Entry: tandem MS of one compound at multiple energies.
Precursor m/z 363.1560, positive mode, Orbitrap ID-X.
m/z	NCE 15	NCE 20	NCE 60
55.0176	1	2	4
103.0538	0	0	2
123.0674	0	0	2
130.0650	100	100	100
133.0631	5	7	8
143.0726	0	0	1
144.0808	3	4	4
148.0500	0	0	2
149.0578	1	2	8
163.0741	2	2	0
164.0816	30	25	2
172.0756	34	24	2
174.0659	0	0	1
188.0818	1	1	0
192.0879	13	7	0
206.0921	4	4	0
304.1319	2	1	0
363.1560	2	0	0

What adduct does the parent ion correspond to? [M+H]+. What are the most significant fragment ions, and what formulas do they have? 192.0879 C8H10N5O+; 172.0756 C11H10NO+; 130.0650 C9H8N+. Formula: C19H18N6O2. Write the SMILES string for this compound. COc1ccc(NC(=O)CCc2c[nH]c3ccccc23)cc1-n1cnnn1.
